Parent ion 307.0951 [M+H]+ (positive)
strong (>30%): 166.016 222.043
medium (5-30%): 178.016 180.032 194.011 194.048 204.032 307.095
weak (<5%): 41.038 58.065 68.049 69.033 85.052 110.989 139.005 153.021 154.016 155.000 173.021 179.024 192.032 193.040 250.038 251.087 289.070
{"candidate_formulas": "C14H14F4O3 (-0.3 ppm), C11H19Cl2F3N2 (+0.3 ppm), C14H15ClN4O2 (-1.7 ppm), C11H15F5O4 (-4.0 ppm), C15H10N6O2 (+4.2 ppm); 36 CHNOPSFCl formulas within 5 ppm", "formula": "C14H15ClN4O2", "fragments": "222.043 C10H9ClN3O+; 204.032 C10H7ClN3+; 194.048 C9H9ClN3+; 194.011 C8H5ClN3O+; 180.032 C8H7ClN3+; 178.016 C8H5ClN3+; 166.016 C7H5ClN3+; 58.065 C3H8N+", "smiles": "N#Cc1cnc(N2CCOC(C(=O)NC3CC3)C2)c(Cl)c1", "instrument": "Orbitrap ID-X", "collision_energy": "NCE 20/30/60 merged"}
